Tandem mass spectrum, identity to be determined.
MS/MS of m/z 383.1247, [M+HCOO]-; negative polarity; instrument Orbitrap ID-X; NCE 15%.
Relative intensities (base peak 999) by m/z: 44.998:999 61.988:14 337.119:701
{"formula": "C19H18N2O4", "smiles": "O(C)c1cc(OC)cc(C(=O)NCc2cncc(-c3ccco3)c2)c1"}
